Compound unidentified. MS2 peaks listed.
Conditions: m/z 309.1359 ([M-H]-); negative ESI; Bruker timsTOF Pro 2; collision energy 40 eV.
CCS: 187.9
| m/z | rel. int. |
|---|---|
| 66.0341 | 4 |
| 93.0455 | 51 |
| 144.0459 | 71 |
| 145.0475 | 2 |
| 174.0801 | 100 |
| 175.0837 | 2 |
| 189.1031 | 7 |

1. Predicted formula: C17H18N4O2
2. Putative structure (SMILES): c12ccc(OC)cc1c(CCNC(=O)Nc1cccnc1)c[nH]2
